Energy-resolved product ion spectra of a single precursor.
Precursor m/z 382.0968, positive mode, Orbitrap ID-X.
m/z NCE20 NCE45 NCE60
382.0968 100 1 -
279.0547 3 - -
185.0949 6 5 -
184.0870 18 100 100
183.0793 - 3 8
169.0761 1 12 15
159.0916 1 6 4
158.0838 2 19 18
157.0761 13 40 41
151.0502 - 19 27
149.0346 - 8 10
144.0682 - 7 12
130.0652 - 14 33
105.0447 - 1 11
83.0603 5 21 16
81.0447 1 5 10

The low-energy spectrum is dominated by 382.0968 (C18H16N5O3S+), the high-energy spectrum by 184.0870 (C11H10N3+).
Adduct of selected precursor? [M+H]+
What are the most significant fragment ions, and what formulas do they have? 184.0870 C11H10N3+, 169.0761 C11H9N2+, 158.0838 C10H10N2+, 157.0761 C10H9N2+, 144.0682 C9H8N2+, 105.0447 C6H5N2+
Assigned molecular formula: C18H15N5O3S
Structure, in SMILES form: O=c1[nH]c2ccc(S(=O)(=O)N3Cc4cnn(-c5ccccc5)c4C3)cc2[nH]1
